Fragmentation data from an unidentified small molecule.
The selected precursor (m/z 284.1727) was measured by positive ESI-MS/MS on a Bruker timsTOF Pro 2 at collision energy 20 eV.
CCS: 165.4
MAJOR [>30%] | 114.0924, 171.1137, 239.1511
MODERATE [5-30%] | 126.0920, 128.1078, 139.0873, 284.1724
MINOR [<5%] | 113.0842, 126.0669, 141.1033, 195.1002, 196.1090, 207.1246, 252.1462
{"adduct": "[M+H]+", "formula": "C12H21N5O3", "smiles": "COCC1(C(N)=O)CCCN1Cc1nc(N(C)C)no1"}
